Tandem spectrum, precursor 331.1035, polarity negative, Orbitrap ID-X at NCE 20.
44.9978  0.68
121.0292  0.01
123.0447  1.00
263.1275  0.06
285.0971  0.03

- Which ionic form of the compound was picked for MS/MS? [M+HCOO]-
- What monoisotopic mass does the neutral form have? 286.1053
- Formula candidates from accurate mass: C13H18O7 (+0.2 ppm), C9H15ClN8O (-1.5 ppm), C8H19ClN4O5 (+3.1 ppm), C12H16F2N4S (-3.8 ppm); 19 CHNOPSFCl formulas within 5 ppm
- Neutral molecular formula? C13H18O7
- Product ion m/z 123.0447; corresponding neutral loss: C7H12O7
- Superclass/class: Organic oxygen compounds > Organooxygen compounds > Carbohydrates and carbohydrate conjugates
- Present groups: alcohol, glycoside, benzene ring
- Resolved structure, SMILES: OCc1ccccc1OC1OC(CO)C(O)C(O)C1O
- Which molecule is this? salicin
- From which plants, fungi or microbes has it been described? Salix alba, Salix myrsinifolia, Salix caprea, Salix viminalis and 36 more
